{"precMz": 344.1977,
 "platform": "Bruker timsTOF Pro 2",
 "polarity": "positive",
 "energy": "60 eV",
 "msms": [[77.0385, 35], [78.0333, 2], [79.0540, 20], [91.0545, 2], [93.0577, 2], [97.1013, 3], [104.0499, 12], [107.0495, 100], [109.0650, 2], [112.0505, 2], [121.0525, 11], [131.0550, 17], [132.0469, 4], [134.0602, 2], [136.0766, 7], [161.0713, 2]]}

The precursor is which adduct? [M+H]+
Assigned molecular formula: C19H25N3O3
SMILES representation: C1CCCCC1CC(=O)NC(c1noc(C)n1)c1ccccc1OC
